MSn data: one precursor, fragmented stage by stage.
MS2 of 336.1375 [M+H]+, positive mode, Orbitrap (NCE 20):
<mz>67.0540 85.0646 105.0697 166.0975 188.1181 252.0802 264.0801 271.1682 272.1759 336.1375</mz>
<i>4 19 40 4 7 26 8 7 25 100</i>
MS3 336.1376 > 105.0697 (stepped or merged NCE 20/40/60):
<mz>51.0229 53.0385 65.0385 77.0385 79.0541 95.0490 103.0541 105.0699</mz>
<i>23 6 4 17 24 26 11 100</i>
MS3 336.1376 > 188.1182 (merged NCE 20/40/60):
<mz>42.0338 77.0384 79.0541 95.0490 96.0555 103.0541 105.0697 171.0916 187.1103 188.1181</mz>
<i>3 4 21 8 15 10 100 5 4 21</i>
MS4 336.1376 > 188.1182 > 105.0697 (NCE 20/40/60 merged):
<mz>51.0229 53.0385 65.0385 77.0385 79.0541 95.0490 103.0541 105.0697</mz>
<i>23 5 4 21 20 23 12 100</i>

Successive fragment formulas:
C16H22N3O3S+ -(C8H13N3O3S)-> C8H9+
{"formula": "C16H21N3O3S", "smiles": "Cc1cccc(CS(=O)(=O)Nc2cnn(C3CCOCC3)c2)c1"}
